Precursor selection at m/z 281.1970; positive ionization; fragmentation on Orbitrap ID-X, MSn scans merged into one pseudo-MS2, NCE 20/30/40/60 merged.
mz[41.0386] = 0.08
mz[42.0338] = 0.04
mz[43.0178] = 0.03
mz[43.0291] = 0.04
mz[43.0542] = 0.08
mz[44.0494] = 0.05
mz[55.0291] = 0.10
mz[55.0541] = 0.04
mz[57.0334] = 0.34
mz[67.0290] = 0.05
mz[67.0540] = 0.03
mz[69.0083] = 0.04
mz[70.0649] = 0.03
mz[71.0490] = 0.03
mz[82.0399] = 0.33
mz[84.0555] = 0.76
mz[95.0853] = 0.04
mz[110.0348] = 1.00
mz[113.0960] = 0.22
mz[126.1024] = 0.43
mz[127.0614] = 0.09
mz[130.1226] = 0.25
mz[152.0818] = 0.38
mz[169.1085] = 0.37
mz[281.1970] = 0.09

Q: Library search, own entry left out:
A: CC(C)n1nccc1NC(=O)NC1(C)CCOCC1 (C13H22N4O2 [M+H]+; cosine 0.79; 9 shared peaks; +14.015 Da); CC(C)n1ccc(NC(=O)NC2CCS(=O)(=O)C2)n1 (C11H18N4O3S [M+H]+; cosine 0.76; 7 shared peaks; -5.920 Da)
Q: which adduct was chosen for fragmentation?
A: [M+H]+
Q: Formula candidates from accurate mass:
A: C14H24N4O2 (-0.7 ppm), C9H25ClN8 (+2.3 ppm), C13H28O6 (+4.1 ppm), C11H25FN4O3 (-4.8 ppm)
Q: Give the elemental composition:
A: C14H24N4O2
Q: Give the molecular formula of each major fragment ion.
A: 169.1085 C7H13N4O+; 152.0818 C7H10N3O+; 126.1024 C6H12N3+; 110.0348 C4H4N3O+; 84.0555 C3H6N3+
Q: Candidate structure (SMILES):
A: CC(NC(=O)Nc1ccn(C(C)C)n1)C1CCCCO1
